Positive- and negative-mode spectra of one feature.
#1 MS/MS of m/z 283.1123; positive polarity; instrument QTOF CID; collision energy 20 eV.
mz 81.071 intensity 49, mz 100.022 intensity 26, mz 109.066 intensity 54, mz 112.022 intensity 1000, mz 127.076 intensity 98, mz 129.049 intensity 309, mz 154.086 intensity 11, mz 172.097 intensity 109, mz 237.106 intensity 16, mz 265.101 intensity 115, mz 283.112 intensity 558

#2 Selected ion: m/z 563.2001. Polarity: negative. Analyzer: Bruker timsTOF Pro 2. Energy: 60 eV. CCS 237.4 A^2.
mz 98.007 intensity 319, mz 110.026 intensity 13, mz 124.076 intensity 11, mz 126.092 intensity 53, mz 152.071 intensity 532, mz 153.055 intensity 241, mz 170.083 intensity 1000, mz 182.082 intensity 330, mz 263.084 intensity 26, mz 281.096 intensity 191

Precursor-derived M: 282.1050 from 283.1123 as [M+H]+, 282.1037 from 563.2001 as [2M-H]-.
- Formula: C13H18N2O3S
- Main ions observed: from the [2M-H]- precursor, 182.082 C9H12NO3-; 170.083 C8H12NO3-; 153.055 C8H9O3-; 152.071 C8H10NO2-; 98.007 C4H4NS-
- Please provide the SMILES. O=C(O)C1CCC(C(=O)NCCc2nccs2)CC1
